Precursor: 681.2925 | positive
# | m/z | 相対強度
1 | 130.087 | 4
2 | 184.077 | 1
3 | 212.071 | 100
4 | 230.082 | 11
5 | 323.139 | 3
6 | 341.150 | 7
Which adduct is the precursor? [2M+H]+. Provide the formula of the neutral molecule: C19H20N2O4. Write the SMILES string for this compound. C1CCC(C(=O)O)CN1C(=O)c1cc(-c2ccccc2)c(C)[nH]c1=O. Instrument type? Bruker timsTOF Pro 2. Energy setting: 60 eV. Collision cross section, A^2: 260.4.
